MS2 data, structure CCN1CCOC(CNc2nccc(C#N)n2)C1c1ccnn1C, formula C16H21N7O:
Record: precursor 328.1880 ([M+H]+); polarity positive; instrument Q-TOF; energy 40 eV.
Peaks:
productMz: [72.082, 95.061, 96.069, 98.061, 100.076, 106.040, 109.077, 121.076, 125.071, 126.092, 133.052, 137.072, 139.087, 196.145]
ab: [9, 5, 4, 2, 8, 2, 5, 3, 100, 9, 30, 5, 2, 4]
CCS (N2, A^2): 175.5
